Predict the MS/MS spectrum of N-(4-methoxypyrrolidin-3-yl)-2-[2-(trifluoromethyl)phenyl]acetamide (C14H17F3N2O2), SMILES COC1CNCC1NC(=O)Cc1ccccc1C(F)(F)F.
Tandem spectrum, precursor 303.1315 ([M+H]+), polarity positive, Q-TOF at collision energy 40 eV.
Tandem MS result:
68.051, 44; 85.077, 5; 100.076, 5; 109.045, 5; 116.050, 24; 117.103, 7; 136.056, 12; 157.077, 3; 159.042, 100; 164.051, 3; 184.057, 3; 185.072, 7
Collision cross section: 164.8
